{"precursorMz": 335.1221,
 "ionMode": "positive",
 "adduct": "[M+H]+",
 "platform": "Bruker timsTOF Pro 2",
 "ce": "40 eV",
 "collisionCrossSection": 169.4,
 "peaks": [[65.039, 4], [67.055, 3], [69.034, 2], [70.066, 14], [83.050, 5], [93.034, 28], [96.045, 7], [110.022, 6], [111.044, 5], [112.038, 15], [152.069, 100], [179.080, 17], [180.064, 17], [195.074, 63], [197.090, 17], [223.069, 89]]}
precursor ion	C14H18F3N2O4+
fragments	223.069 C8H10F3N2O2+, 195.074 C7H10F3N2O+, 152.069 C6H9F3N+
formula	C14H17F3N2O4
smiles	O=C1C(NC(=O)C2(C(=O)O)CC=CC2)CCCN1CC(F)(F)F
